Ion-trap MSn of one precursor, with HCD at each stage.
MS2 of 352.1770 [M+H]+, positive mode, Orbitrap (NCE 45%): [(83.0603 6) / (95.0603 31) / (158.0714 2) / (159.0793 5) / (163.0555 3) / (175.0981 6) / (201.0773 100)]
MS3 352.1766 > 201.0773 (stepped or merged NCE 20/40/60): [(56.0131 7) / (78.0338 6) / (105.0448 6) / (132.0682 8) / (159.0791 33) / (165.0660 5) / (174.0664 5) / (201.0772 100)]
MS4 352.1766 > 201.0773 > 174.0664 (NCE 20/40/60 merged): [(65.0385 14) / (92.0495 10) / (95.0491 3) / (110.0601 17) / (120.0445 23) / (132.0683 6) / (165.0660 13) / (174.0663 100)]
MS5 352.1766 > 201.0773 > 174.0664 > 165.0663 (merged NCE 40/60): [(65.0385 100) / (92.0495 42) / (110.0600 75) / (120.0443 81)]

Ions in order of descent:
C19H22N5O2+ -(C9H13NO)-> C10H9N4O+ -(CHN)-> C9H8N3O+
FORMULA	C19H21N5O2
SMILES	COc1cccc(CCNC(=O)NCc2ccc(-n3ccnc3)nc2)c1
